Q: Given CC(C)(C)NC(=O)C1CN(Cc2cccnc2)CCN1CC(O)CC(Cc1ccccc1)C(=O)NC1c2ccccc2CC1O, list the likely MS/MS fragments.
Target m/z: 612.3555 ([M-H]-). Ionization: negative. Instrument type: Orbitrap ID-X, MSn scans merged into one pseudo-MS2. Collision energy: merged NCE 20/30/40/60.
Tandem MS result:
strong (>30%): 275.1866
medium (5-30%): 56.0503 92.0502 119.0610 130.0654 463.2704 612.3542
weak (<5%): 44.0139 117.0454 143.1184 148.0760 155.1183 162.0917 167.1183
